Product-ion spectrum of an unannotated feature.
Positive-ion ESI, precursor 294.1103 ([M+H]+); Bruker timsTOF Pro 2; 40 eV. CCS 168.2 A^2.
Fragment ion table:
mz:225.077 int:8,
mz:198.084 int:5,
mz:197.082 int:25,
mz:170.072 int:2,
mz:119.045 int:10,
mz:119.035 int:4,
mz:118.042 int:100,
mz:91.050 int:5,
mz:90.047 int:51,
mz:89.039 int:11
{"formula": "C14H11N7O", "smiles": "N#Cc1cnn(C(=O)c2ccc(Cn3cncn3)cc2)c1N"}
